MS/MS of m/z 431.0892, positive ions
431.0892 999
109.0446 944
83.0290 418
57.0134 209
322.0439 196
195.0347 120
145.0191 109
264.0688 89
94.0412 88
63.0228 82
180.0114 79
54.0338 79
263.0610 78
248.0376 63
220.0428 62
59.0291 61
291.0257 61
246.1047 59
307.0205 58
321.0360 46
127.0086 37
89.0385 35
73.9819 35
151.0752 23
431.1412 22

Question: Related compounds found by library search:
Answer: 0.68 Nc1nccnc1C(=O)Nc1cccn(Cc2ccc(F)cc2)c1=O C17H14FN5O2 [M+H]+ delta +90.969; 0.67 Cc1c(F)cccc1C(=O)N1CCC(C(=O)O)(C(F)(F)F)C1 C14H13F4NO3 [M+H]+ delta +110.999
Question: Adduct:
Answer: [M+H]+
Question: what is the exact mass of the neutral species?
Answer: 430.0821
Question: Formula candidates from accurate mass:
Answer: C21H19FN2O3S2 (-0.4 ppm), C19H20ClFO8 (-2.7 ppm), C18H20F2N2O4S2 (-3.1 ppm), C16H28ClO5PS2 (+3.5 ppm), C12H20Cl2F4N4O4 (+5.0 ppm); 157 CHNOPSFCl formulas within 5 ppm
Question: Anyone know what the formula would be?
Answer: C21H19FN2O3S2
Question: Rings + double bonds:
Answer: 13
Question: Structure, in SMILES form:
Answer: COc1ccc(-n2c(SCc3ccccc3F)nc3c(c2=O)SCC3)cc1OC
Question: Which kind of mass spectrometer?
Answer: Orbitrap ID-X, MSn scans merged into one pseudo-MS2
Question: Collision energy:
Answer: NCE 20/40/45/60 merged
